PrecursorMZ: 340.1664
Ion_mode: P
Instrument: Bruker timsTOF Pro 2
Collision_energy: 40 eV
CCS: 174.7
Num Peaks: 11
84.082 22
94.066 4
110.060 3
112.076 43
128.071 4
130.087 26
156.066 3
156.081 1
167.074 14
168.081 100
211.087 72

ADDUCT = [M+H]+
NEUTRAL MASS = 339.1583
PRECURSOR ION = C19H22N3O3+
FRAGMENTS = 211.087 C13H11N2O+; 168.081 C12H10N+; 112.076 C6H10NO+
DIAGNOSTIC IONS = 84.082 = tetrahydropyridinium (piperidine type)
FORMULA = C19H21N3O3
RDBE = 11
GROUPS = carboxylic acid; urea; benzene ring; pyridine; piperidine
SMILES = O=C(NCc1cccc(-c2ccccn2)c1)N1CCC(C(=O)O)CC1
NAME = 1-({[3-(pyridin-2-yl)phenyl]methyl}carbamoyl)piperidine-4-carboxylic acid
